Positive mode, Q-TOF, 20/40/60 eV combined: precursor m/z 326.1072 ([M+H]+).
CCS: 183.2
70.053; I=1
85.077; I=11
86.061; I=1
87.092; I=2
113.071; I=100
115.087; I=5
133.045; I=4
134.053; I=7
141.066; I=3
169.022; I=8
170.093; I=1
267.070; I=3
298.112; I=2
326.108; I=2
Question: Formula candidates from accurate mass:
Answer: C15H17ClFN3O2 (+1.8 ppm), C13H22ClFNO3P (-3.3 ppm), C21H12FN3 (-4.9 ppm); 55 CHNOPSFCl formulas within 10 ppm
Question: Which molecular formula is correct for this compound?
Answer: C15H17ClFN3O2
Question: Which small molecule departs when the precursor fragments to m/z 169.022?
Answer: C6H11N3O2
Question: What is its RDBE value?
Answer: 8
Question: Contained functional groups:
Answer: lactam, urea, benzene ring, piperazine, aryl fluoride, aryl chloride
Question: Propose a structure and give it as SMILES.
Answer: CN1CCN(C(=O)NC2CC2c2ccc(Cl)c(F)c2)CC1=O
